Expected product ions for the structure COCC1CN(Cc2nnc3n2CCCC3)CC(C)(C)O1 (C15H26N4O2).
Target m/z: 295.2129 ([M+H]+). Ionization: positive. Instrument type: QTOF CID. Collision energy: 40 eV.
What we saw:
Product m/z	Rel. Int.	label
70.065	3	C4H8N+
84.081	7	C5H10N+
85.089	8	C5H11N+
88.076	3	C4H10NO+
97.065	3	C6H9O+
98.097	19	C6H12N+
100.076	2	C5H10NO+
112.112	2	C7H14N+
114.092	7	C6H12NO+
116.071	3	C5H10NO2+
122.097	3	C8H12N+
127.099	4
129.091	3	C7H13O2+
136.087	2	C7H10N3+
140.107	8	C8H14NO+
144.139	4	C8H18NO+
172.134	100	C9H18NO2+
